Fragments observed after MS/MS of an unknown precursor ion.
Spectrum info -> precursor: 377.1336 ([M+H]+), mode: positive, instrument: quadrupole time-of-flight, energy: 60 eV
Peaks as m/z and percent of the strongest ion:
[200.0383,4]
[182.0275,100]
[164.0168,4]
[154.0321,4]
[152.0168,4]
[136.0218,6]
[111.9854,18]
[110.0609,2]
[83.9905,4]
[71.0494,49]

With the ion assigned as [M+H]+, the free molecule has mass 377.1336 - 1.0073 = 376.1263.
Elemental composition C19H21FN2O3S (+1.7 ppm, RDBE 10), picked from 130 formulas within 10 ppm.
Candidate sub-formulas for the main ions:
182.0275 C8H8NO2S+, loss of C11H14FNO
164.0168 C8H6NOS+, loss of C11H16FNO2
154.0321 C7H8NOS+, loss of C12H14FNO2
152.0168 C7H6NOS+, loss of C12H16FNO2
136.0218 C7H6NS+, loss of C12H16FNO3
111.9854 C4H2NOS+, loss of C15H20FNO2
83.9905 C3H2NS+, loss of C16H20FNO3
71.0494 C4H7O+, loss of C15H15FN2O2S
Likely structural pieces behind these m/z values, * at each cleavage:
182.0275 *C(=O)c1csc(C2CCCO2)n1
154.0321 *c1csc(C2CCCO2)n1
152.0168 *c1csc(C2CCCO2)n1
111.9854 *C(=O)c1csc(*)n1
Everything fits O=C(c1csc(C2CCCO2)n1)N1CCC(Oc2ccc(F)cc2)CC1, a C19H21FN2O3S molecule.
